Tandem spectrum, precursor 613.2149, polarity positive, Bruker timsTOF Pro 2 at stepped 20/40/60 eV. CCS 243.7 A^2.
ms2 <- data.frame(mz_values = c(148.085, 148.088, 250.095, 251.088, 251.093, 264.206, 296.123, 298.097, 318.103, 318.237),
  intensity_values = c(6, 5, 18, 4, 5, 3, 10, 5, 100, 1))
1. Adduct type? [2M+Na]+
2. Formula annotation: C14H15F2N3O2
3. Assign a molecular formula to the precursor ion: C28H30F4N6NaO4+
4. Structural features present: pyridine
5. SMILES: n1c(-c2cc(CC)ccn2)noc1C1CC(OC(F)F)C1
